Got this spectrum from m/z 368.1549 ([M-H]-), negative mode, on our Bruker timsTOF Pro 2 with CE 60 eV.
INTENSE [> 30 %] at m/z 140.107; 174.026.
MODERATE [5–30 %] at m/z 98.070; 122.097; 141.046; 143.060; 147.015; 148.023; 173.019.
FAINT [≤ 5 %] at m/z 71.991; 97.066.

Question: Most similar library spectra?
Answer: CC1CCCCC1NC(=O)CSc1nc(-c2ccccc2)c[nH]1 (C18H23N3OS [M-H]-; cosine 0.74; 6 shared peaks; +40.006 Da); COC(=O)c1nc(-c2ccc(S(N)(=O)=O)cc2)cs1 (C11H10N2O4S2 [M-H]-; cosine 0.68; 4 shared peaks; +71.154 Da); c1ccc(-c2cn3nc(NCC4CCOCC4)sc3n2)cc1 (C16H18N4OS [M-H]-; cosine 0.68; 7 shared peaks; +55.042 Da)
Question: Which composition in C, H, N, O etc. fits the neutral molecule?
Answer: C19H23N5OS
Question: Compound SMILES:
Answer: CN(C)C(=O)C1(CNc2nn3cc(-c4ccccc4)nc3s2)CCCC1
